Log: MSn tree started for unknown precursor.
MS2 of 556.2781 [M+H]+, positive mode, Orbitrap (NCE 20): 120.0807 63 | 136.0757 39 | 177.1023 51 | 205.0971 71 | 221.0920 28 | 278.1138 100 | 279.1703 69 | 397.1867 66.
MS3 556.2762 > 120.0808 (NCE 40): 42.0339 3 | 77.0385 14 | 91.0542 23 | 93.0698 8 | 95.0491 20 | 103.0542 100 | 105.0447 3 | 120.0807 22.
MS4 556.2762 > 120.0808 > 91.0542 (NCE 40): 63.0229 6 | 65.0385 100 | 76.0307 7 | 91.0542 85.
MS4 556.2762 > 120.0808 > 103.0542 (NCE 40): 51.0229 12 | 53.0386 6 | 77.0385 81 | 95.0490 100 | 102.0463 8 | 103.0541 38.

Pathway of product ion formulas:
C28H38N5O7+ -(C20H28N4O7)-> C8H10N+ -(CH3N)-> C7H7+
C28H38N5O7+ -(C20H28N4O7)-> C8H10N+ -(H3N)-> C8H7+
Empirical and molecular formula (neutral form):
C28H37N5O7
In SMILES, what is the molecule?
CC(C)CC(NC(=O)C(Cc1ccccc1)NC(=O)CNC(=O)CNC(=O)C(N)Cc1ccc(O)cc1)C(=O)O
Name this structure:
Leu-enkephalin
Found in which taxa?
Mytilus edulis
